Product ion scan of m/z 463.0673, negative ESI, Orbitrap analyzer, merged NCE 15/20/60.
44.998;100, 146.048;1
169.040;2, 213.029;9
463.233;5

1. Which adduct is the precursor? [M+HCOO]-
2. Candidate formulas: C19H10F4N4O3 (+0.5 ppm), C16H15Cl2F3N6 (+0.9 ppm), C24H15FO4S (+3.8 ppm), C17H10N10O2S (-4.3 ppm); 148 CHNOPSFCl formulas within 5 ppm
3. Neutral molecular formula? C19H10F4N4O3
4. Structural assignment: O=c1ccn(-c2cccc(F)c2)nc1-c1nc(-c2ccc(OC(F)(F)F)cc2)no1
